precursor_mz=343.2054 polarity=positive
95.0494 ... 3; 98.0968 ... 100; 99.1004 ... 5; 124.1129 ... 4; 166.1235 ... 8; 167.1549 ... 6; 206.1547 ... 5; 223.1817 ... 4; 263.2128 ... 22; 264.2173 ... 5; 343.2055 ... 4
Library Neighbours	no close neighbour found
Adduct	[M+H]+
Formula	C17H30N2O3S
Rdbe	4
Smiles	CCN1CCCC1C1CCCN1C(=O)C1(S(C)(=O)=O)CCCC1
Instrument	Bruker timsTOF Pro 2
Collision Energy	40 eV
Ccs	174.0
